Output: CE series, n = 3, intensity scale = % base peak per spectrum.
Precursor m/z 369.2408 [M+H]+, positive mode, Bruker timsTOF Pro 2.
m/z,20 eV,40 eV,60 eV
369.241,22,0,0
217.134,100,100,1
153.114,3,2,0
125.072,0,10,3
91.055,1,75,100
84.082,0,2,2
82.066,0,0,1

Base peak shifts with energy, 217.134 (C13H17N2O+) first, then 91.055 (C7H7+) at the top of the ramp.
fragments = 217.134 C13H17N2O+, 125.072 C6H9N2O+, 91.055 C7H7+
formula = C20H28N6O
smiles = O=C(NCC1CCN(Cc2ccccc2)C1)N1CCCC(n2cncn2)C1
name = N-[(1-benzylpyrrolidin-3-yl)methyl]-3-(1H-1,2,4-triazol-1-yl)piperidine-1-carboxamide
